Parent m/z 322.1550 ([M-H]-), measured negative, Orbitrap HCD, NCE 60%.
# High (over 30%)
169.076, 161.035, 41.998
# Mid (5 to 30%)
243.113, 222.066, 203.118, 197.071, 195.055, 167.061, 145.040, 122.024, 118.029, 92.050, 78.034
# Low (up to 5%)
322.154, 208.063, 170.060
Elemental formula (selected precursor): C19H20N3O2-
Top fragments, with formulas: 243.113 C14H15N2O2-, 197.071 C12H9N2O-, 169.076 C11H9N2-, 167.061 C11H7N2-, 161.035 C8H5N2O2-, 145.040 C8H5N2O-, 118.029 C7H4NO-, 41.998 CNO-
What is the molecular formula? C19H21N3O2
What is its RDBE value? 11
Contained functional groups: amide, benzene ring, pyridine
Structure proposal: C1CCC(NC(=O)c2ccccc2NC(=O)c2ccncc2)CC1
